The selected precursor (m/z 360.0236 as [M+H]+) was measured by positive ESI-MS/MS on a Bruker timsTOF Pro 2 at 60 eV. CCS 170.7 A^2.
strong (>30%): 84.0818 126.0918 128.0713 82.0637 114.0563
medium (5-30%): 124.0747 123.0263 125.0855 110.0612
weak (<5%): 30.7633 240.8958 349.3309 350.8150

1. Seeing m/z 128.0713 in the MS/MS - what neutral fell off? C8H6BrFO2
2. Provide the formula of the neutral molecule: C14H15BrFNO4
3. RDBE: 7
4. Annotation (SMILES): O=C(O)C1CCCN(C(=O)COc2ccc(Br)cc2F)C1
